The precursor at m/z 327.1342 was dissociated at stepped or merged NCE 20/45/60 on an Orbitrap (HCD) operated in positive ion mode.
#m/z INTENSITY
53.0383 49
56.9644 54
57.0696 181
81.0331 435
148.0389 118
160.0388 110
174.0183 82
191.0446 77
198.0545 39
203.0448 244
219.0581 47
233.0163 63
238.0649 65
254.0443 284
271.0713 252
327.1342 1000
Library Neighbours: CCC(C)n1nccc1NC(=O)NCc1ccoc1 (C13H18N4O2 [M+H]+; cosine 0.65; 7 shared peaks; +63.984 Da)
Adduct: [M+H]+
Candidate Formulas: C10H20ClFN6O3 (-0.1 ppm), C18H24ClFS (-0.6 ppm), C18H18N2O4 (+0.8 ppm), C11H24ClN4O3P (-1.6 ppm), C14H25F2O2PS (-3.6 ppm); 26 CHNOPSFCl formulas within 5 ppm
Formula: C18H18N2O4
Fragments: 271.0713 C14H11N2O4+, 254.0443 C14H8NO4+, 203.0448 C10H7N2O3+, 81.0331 C5H5O+, 57.0696 C4H9+
Neutral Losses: C4H8 (butene) to 271.0713
Diagnostic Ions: 57.0696 = butyl cation
Smiles: C(=O)(NCC(C)C)c1ccc2c(c1)C(=O)N(Cc1ccco1)C2=O
